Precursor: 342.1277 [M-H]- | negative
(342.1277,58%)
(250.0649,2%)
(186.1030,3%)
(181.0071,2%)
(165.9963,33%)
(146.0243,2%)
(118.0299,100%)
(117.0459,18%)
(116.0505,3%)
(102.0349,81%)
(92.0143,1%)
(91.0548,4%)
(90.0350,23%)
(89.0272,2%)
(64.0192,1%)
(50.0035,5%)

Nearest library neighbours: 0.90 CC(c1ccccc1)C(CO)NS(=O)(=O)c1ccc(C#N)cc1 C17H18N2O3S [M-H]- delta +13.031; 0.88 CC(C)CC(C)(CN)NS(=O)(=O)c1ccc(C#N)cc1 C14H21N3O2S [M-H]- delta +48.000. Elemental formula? C18H21N3O2S. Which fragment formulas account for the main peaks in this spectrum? 165.9963 C7H4NO2S-, 102.0349 C7H4N-, 91.0548 C7H7-. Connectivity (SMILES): CN(C)CC(Cc1ccccc1)NS(=O)(=O)c1ccc(C#N)cc1. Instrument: Orbitrap ID-X, MSn scans merged into one pseudo-MS2. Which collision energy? stepped or merged NCE 20/40/45/60.
